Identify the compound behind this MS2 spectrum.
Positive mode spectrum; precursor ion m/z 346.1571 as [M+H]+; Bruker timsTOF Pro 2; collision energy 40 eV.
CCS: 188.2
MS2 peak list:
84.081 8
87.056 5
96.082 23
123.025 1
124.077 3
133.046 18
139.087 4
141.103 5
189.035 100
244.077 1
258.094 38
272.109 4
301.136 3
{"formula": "C18H20FN3O3", "smiles": "NC(=O)CN1CCC(NC(=O)c2ccc(-c3ccc(F)cc3)o2)CC1"}
